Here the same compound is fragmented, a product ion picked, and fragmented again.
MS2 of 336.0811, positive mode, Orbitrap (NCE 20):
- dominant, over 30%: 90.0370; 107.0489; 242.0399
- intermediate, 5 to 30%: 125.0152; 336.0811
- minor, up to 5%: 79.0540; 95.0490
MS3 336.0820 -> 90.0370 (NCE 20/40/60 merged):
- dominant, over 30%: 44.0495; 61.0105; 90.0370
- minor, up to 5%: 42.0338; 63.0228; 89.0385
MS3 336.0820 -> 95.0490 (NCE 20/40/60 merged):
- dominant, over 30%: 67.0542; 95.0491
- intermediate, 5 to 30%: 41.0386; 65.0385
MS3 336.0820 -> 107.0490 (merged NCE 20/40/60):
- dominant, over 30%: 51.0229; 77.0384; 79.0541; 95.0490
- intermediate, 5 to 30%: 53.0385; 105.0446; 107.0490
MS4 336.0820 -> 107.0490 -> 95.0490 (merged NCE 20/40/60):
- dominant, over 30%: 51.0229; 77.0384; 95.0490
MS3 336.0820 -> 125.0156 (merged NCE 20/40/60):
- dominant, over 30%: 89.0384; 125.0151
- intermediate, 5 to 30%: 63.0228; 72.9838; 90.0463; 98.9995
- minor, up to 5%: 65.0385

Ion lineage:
C17H19ClNO2S+ -(C14H11ClO2)-> C3H8NS+
C17H19ClNO2S+ -(C11H12ClNOS)-> C6H7O+
C17H19ClNO2S+ -(C10H12ClNOS)-> C7H7O+ -(C)-> C6H7O+
C17H19ClNO2S+ -(C10H13NO2S)-> C7H6Cl+
{"adduct": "[M+H]+", "formula": "C17H18ClNO2S", "smiles": "O=C(Cc1ccccc1Cl)N1CCSC(c2ccco2)CC1"}
